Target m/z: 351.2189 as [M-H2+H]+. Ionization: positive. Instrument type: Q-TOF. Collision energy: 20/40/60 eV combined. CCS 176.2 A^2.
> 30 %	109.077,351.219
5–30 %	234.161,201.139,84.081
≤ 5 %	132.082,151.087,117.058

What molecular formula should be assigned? C21H28N4O
Proposed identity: 1-{2-[(2,3-dihydro-1H-indol-1-yl)methyl]pyrrolidin-1-yl}-3-(1,5-dimethyl-1H-pyrazol-4-yl)propan-1-one
Structure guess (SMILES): Cc1c(CCC(=O)N2CCCC2CN2CCc3ccccc32)cnn1C
